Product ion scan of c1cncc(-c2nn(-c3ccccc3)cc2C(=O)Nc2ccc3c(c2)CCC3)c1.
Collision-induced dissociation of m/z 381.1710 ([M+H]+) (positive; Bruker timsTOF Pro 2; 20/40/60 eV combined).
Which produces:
>30% at m/z 381.172,248.083.
5-30% at m/z 222.103,220.087,192.079.
<5% at m/z 221.083,219.078,193.079,191.073,166.066,145.040,116.050,104.050,77.039.
Collision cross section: 204.8
